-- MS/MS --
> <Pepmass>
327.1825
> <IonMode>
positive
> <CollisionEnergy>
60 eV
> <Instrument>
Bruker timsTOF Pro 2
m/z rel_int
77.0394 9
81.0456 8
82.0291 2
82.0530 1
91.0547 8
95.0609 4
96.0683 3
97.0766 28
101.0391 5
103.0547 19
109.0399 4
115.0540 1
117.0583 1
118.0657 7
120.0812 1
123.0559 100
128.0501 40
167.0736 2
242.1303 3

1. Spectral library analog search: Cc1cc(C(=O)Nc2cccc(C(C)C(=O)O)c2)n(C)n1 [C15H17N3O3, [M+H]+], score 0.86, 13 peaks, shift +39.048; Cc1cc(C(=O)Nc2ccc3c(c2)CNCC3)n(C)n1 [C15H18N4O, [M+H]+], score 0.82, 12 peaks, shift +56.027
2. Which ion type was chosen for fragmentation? [M+H]+
3. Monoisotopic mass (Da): 326.1743
4. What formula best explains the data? C18H22N4O2
5. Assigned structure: Cc1cc(C(=O)NC(Cc2ccccc2)C(=O)NC2CC2)n(C)n1
